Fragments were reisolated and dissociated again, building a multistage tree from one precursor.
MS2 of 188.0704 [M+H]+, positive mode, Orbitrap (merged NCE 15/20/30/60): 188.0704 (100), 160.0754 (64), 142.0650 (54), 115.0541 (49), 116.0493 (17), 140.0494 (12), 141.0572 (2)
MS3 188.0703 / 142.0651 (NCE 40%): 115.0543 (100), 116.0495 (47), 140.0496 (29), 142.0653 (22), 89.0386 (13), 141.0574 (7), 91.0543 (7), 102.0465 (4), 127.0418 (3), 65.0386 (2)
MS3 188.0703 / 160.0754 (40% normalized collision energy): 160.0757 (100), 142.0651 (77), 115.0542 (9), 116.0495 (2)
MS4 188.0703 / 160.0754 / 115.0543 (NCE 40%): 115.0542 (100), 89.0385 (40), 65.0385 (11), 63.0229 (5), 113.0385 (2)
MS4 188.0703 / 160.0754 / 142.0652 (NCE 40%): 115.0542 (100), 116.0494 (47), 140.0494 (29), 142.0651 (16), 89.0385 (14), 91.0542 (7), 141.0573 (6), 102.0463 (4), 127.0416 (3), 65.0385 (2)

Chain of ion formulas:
C11H10NO2+, minus CH2O2 gives C10H8N+
C11H10NO2+, minus CO gives C10H10NO+, minus CH3NO gives C9H7+
C11H10NO2+, minus CO gives C10H10NO+, minus H2O gives C10H8N+
Proposed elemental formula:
C11H9NO2
SMILES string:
Cc1ccc2nc(C(=O)O)ccc2c1
Which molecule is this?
6-methylquinoline-2-carboxylic acid
